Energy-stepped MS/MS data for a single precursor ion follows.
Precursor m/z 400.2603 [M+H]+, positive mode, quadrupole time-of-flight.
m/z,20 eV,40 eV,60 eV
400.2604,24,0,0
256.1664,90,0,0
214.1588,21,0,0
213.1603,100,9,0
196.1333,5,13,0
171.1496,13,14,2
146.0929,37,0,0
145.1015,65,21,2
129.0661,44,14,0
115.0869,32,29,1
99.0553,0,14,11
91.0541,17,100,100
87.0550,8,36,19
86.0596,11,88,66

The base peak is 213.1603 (C11H21N2O2+) when the collision energy is low and 91.0541 (C7H7+) when it is high.
- Give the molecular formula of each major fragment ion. 256.1664 C12H22N3O3+; 213.1603 C11H21N2O2+; 196.1333 C11H18NO2+; 171.1496 C9H19N2O+; 145.1015 C11H13+; 129.0661 C5H9N2O2+; 115.0869 C5H11N2O+; 99.0553 C4H7N2O+
- Write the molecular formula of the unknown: C23H33N3O3
- Suggested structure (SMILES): CC(=O)N1CCN(C(=O)NC(c2ccccc2)C2CCC2)CCC12CCOCC2
